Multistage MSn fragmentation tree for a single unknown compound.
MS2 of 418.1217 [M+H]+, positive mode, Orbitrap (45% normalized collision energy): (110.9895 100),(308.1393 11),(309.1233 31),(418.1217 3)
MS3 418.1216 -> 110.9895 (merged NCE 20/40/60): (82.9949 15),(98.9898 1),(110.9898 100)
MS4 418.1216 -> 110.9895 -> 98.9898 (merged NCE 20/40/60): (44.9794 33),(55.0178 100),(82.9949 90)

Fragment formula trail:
C23H20N3O3S+ -(C18H17N3O2)-> C5H3OS+ -(C)-> C4H3OS+
Q: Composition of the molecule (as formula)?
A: C23H19N3O3S
Q: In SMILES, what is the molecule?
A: COc1ccc(-c2c(NC(=O)c3cccs3)n(-c3ccccc3)nc(C)c2=O)cc1
